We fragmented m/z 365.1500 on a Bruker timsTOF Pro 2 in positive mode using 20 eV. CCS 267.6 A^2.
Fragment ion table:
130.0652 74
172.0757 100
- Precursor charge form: [M+H]+
- Anyone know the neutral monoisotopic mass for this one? 364.1423
- Formula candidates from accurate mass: C21H20N2O4 (+1.1 ppm), C13H21F5N2O4 (+1.6 ppm), C21H23ClF2O (+6.0 ppm), C14H25FN4O2S2 (+6.7 ppm); 99 CHNOPSFCl formulas within 10 ppm
- Suggest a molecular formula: C21H20N2O4
- Structural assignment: CC(=O)N1C=Cc2ccccc2C1CC(=O)NC(C(=O)O)c1ccccc1
- Known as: 2-[2-(2-acetyl-1,2-dihydroisoquinolin-1-yl)acetamido]-2-phenylacetic acid
